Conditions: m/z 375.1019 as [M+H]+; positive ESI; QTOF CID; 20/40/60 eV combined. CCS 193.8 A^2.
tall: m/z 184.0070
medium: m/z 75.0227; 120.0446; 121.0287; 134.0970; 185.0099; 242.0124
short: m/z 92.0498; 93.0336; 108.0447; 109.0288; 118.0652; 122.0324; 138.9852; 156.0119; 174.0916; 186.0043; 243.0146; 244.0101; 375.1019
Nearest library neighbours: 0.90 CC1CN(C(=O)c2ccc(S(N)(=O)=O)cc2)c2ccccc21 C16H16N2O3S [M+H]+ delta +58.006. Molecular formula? C18H18N2O5S. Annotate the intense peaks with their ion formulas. 242.0124 C9H8NO5S+, 184.0070 C7H6NO3S+, 138.9852 C6H3O2S+, 134.0970 C9H12N+, 121.0287 C7H5O2+, 120.0446 C7H6NO+, 93.0336 C6H5O+, 75.0227 C6H3+. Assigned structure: NS(=O)(=O)c1ccc(C(=O)OCC(=O)N2CCCc3ccccc32)cc1.
